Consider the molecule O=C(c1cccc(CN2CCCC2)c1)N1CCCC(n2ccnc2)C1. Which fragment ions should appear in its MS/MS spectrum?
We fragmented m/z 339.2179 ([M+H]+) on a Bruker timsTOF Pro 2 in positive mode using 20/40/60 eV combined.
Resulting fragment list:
medium (5 to 30%) at m/z 91.0545 / 188.1072 / 202.1225 / 271.1803.
strong (over 30%) at m/z 119.0495 / 339.2185.
